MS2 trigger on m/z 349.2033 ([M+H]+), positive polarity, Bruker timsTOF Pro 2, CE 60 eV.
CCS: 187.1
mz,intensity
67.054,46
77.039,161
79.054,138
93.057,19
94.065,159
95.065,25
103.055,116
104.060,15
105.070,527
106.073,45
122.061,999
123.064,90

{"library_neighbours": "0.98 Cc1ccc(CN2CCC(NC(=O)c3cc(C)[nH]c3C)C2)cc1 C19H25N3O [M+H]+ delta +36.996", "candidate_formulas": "C15H29ClF4N2 (+1.4 ppm), C21H24N4O (+2.9 ppm), C13H28F4N4S (-3.0 ppm), C18H28N4OS (-6.8 ppm), C15H29ClN4O3 (+9.2 ppm); 32 CHNOPSFCl formulas within 10 ppm", "formula": "C21H24N4O", "fragments": "122.061 C7H8NO+; 105.070 C8H9+; 94.065 C6H8N+; 79.054 C6H7+; 77.039 C6H5+", "diagnostic_ions": "77.039 = phenyl", "smiles": "Cc1ccc(C(=O)N2CCc3c(ncn3CCc3ccccc3)C2)n1C", "name": "1,2-dimethyl-5-[1-(2-phenylethyl)-1H,4H,5H,6H,7H-imidazo[4,5-c]pyridine-5-carbonyl]-1H-pyrrole"}
